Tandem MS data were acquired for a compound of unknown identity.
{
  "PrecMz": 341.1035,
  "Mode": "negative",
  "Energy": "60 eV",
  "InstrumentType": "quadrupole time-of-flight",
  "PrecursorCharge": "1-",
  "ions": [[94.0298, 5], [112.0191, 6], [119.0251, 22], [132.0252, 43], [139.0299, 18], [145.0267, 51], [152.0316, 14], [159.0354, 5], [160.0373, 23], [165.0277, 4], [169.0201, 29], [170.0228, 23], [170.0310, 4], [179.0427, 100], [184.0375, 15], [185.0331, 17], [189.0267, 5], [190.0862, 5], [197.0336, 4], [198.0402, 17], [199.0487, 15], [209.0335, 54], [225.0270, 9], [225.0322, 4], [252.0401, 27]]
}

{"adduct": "[M-H]-", "formula": "C15H14F4N4O", "smiles": "O=C(Nc1cnn(-c2ccc(C(F)(F)F)cc2)c1)C1CC(F)CN1"}
